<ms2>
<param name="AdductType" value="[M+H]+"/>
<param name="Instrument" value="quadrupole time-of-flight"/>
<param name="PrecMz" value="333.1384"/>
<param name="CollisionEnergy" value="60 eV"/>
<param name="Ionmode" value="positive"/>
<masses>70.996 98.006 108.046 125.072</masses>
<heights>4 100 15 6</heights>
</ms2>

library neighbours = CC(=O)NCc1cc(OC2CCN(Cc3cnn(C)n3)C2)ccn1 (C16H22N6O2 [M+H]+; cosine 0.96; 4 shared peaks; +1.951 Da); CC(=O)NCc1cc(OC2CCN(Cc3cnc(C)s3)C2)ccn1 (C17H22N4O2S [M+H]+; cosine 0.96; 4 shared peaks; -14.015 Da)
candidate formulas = C8H22ClFN8OS (+0.4 ppm), C16H20N4O2S (+1.3 ppm), C13H27ClFO4P (-2.5 ppm); 64 CHNOPSFCl formulas within 10 ppm
formula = C16H20N4O2S
fragments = 125.072 C6H9N2O+, 108.046 C6H6NO+, 98.006 C4H4NS+
groups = amide; tertiary amine; pyridine; pyrrolidine; thiazole
smiles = CC(=O)NCc1cc(OC2CCN(Cc3cncs3)C2)ccn1
name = N-{[4-({1-[(1,3-thiazol-5-yl)methyl]pyrrolidin-3-yl}oxy)pyridin-2-yl]methyl}acetamide
